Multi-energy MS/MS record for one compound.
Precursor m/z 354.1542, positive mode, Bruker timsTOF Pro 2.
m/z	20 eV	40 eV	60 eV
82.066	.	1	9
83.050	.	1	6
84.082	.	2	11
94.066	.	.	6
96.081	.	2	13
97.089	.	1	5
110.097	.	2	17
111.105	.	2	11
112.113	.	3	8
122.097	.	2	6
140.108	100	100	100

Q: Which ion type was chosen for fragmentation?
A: [M+H]+
Q: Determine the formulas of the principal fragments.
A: 140.108 C8H14NO+; 111.105 C7H13N+; 110.097 C7H12N+; 96.081 C6H10N+; 84.082 C5H10N+
Q: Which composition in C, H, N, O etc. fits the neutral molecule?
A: C16H18F3N5O
Q: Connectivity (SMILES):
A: FC(F)(F)c1ccc(-n2nnnc2CN2CCCC3COCC32)cc1
